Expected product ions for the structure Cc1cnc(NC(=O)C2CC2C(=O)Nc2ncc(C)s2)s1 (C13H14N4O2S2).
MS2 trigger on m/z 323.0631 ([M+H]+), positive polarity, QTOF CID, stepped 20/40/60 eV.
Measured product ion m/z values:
73.0105 7%
100.0214 8%
115.0327 35%
127.0328 17%
141.0121 17%
155.0281 100%
209.0387 76%
323.0647 7%
Ion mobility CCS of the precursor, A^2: 174.0
